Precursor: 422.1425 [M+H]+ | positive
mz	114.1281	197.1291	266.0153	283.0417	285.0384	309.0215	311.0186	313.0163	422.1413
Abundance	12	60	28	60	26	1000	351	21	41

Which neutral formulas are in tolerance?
C19H24ClN5O2S (+3.1 ppm), C14H30ClFN3O4PS (-3.6 ppm), C11H19F4N7O6 (+4.6 ppm); 176 CHNOPSFCl formulas within 10 ppm
Suggest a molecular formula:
C19H24ClN5O2S
Inferred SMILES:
CC1CCCCC1NC(=O)NC(=O)CSc1nnc(-c2ccccc2Cl)n1C
Molecule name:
3-(2-{[5-(2-chlorophenyl)-4-methyl-4H-1,2,4-triazol-3-yl]sulfanyl}acetyl)-1-(2-methylcyclohexyl)urea
Instrument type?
Bruker timsTOF Pro 2
CE:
20 eV
Collision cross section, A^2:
206.8
